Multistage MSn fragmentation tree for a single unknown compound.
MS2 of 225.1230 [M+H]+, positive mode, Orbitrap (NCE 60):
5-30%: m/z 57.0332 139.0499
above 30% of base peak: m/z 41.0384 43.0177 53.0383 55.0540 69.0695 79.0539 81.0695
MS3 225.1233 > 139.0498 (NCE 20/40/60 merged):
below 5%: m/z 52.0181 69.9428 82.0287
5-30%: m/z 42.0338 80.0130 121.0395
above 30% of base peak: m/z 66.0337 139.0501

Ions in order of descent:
C11H17N2O3+ -(C5H10O)-> C6H7N2O2+
FORMULA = C11H16N2O3
SMILES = Cc1c(C(=O)O)cnn1CC1CCOCC1
